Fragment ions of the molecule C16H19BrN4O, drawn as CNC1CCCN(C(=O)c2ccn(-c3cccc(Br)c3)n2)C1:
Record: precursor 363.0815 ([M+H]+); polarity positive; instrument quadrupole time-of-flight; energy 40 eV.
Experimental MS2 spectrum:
intense (30-100%)	248.966
moderate (5-30%)	84.081 332.040
faint (0-5%)	142.054 266.977
